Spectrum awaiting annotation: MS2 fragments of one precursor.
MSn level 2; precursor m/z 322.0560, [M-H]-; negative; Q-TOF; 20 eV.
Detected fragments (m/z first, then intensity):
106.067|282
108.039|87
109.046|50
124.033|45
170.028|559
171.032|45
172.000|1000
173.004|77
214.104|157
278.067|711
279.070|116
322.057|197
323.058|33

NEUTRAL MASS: 323.0628
PRECURSOR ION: C15H13FNO4S-
FRAGMENTS: 278.067 C14H13FNO2S-, 172.000 C7H5FO2S-, 170.028 C7H8NO2S-, 124.033 C7H5FO-, 109.046 C7H6F-, 108.039 C7H5F-
NEUTRAL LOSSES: CO2 (carbon dioxide) to 278.067
FORMULA: C15H14FNO4S
RDBE: 9
GROUPS: carboxylic acid, aniline nitrogen, sulfonamide, benzene ring, aryl fluoride
SMILES: Cc1cc(F)c(S(=O)(=O)N(C)c2ccccc2)cc1C(=O)O
